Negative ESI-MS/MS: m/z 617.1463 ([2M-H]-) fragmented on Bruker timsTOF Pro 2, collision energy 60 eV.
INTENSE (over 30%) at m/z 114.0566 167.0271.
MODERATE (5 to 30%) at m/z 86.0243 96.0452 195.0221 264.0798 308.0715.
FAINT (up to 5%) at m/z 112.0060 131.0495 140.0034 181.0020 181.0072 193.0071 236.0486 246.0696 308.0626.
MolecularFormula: C15H16ClNO4
What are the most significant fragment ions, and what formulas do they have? 195.0221 C10H8ClO2-; 167.0271 C9H8ClO-; 114.0566 C5H8NO2-
Degree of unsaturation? 8
Give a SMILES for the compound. O=C(NC1(C(=O)O)CCC1)C1COc2ccc(Cl)cc2C1
